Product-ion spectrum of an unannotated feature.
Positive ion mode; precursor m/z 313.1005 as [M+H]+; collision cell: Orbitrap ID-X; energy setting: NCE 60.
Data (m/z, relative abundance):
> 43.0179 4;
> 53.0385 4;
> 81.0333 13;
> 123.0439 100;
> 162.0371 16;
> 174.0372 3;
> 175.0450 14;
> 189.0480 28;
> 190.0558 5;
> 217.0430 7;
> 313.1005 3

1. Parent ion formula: C17H17N2O2S+
2. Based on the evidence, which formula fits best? C17H16N2O2S
3. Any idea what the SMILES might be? Cc1cc(C(=O)NCc2ccnc(-c3ccsc3)c2)c(C)o1
